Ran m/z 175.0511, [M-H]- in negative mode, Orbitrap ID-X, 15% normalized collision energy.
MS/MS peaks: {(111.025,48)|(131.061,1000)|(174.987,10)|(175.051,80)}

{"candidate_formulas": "C9H8N2O2 (-1.1 ppm), C4H9ClN6 (+3.7 ppm)", "formula": "C9H8N2O2"}
